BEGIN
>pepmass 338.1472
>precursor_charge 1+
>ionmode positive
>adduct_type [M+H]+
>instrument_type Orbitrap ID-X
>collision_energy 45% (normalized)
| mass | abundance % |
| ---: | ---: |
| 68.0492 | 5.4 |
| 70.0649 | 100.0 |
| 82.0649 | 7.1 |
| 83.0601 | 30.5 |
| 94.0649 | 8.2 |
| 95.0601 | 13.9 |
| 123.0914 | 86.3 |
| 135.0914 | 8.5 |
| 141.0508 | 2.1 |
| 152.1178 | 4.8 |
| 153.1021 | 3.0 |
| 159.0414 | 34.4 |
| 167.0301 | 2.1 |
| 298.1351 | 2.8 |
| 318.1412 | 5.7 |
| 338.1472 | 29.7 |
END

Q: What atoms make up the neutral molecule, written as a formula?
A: C17H18F3N3O
Q: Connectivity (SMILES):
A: N1(C(=O)Cc2cccc(C(F)(F)F)c2)CC(Cn2ccnc2C)C1
